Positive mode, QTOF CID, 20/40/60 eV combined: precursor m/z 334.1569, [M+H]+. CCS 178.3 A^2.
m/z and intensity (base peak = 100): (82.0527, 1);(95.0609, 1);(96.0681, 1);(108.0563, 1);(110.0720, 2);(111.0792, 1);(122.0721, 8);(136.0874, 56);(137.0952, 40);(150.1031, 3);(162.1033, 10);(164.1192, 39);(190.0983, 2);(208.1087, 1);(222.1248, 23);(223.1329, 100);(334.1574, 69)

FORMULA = C17H20FN3O3
SMILES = COC(=O)C1CCc2nnc(C(C)Oc3ccc(F)cc3)n2CC1
